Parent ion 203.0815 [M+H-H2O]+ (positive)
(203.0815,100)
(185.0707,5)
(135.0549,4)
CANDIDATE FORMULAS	C11H12N2O3 (0.0 ppm), C9H14F2N2S (+1.0 ppm), C6H13ClN6O (+3.9 ppm)
FORMULA	C11H12N2O3
FRAGMENTS	185.0707 C11H9N2O+; 135.0549 C7H7N2O+
RDBE	7
SMILES	O=C(O)CCCNc1nc2ccccc2o1
INSTRUMENT	Orbitrap ID-X
COLLISION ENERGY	NCE 20%
